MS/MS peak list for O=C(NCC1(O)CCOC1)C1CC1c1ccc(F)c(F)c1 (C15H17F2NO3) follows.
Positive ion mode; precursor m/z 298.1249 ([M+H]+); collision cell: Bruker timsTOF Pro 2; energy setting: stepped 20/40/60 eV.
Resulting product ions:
strong (>30%): 83.0493 127.0358 133.0453 153.0517 163.0358 181.0468 280.1150 298.1256
medium (5-30%): 100.0759 143.0294 151.0360 191.0423
